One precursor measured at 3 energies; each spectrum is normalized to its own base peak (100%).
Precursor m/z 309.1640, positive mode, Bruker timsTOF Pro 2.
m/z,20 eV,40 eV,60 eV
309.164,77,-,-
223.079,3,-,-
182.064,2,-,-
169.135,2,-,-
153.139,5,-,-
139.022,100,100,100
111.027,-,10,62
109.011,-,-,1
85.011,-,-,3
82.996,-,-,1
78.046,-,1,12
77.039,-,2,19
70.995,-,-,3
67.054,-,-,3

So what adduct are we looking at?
[M+H]+
Annotate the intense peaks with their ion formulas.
139.022 C7H7OS+, 111.027 C6H7S+, 78.046 C6H6+, 77.039 C6H5+
What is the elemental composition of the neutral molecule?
C16H24N2O2S
Proposed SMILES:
C1CN(C(=O)c2cc(C)sc2C)CCN1C1CCCC1O
